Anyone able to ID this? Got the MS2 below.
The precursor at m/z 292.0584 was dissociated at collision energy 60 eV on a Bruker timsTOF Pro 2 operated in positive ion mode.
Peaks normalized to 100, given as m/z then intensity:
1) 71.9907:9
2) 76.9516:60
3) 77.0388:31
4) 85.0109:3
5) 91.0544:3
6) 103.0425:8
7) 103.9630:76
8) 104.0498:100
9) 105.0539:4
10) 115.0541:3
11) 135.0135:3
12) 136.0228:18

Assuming [M+H]+, subtracting the adduct gives 292.0584 - 1.0073 = 291.0511 Da for the neutral.
Formula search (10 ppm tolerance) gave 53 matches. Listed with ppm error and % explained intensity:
C10H14FN3O2S2 -0.1 ppm, 100%
C6H10F4N5O2P +1.0 ppm, 73%
C11H18NO2PS2 -1.8 ppm, 99%
C12H18ClNOS2 -2.4 ppm, 98%
C13H13N3OS2 +3.8 ppm, 99%
Tie-break: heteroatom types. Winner C13H13N3OS2 (+3.8 ppm, RDBE 9); runner-up C10H14FN3O2S2 needs more element kinds.
Fragment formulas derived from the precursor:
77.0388 C6H5+, loss of C7H9N3OS2; phenyl
71.9907 C2H2NS+, loss of C11H12N2OS
Fragmentation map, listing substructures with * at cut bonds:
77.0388 *c1ccccc1
Confirmed: C=CCNC(=O)CSc1nc(-c2ccccc2)ns1 (C13H13N3OS2).
